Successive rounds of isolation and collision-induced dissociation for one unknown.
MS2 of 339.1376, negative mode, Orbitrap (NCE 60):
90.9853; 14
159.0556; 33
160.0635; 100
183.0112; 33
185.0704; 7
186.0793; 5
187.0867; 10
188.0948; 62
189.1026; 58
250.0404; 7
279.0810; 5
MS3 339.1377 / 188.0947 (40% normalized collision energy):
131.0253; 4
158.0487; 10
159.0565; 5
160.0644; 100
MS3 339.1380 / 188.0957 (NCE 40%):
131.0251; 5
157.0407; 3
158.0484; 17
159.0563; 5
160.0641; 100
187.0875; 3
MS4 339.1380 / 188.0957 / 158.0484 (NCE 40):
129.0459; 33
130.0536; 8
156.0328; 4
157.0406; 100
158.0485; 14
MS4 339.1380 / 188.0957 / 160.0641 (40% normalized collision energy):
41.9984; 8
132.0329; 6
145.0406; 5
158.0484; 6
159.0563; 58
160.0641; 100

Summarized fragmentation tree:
C16H23N2O4S-, minus C5H11O3S gives C11H12N2O-, minus C2H6 gives C9H6N2O-
C16H23N2O4S-, minus C5H11O3S gives C11H12N2O-, minus C2H4 gives C9H8N2O-
Which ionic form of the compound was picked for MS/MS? [M-H]-
Which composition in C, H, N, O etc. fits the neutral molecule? C16H24N2O4S
Proposed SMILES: CCN1C(=O)CCc2cc(NS(=O)(=O)CCOC(C)C)ccc21
